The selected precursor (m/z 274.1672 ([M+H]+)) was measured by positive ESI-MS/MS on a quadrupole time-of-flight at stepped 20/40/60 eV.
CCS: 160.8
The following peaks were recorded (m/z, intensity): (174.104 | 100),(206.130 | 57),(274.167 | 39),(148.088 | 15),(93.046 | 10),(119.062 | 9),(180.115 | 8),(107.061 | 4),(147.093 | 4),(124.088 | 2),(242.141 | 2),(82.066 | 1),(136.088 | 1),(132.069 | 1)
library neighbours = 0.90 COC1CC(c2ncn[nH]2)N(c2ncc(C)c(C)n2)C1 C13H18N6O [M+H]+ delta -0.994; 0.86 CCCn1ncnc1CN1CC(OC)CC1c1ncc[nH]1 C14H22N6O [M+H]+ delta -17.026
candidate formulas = C12H24N3O2P (-2.5 ppm), C14H19N5O (+3.5 ppm), C14H27NS2 (+5.2 ppm), C9H19F4N5 (+8.3 ppm); 10 CHNOPSFCl formulas within 10 ppm
formula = C14H19N5O
precursor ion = C14H20N5O+
smiles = COC1CC(c2ncc[nH]2)N(c2nc(C)cc(C)n2)C1
